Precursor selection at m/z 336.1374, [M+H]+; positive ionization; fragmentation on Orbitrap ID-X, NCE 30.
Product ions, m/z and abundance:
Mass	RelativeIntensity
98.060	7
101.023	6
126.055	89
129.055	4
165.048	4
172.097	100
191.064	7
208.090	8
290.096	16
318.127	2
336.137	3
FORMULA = C16H21N3O3S
SMILES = CCOC(=O)CCC(=O)NCCn1nc(-c2cccs2)cc1C
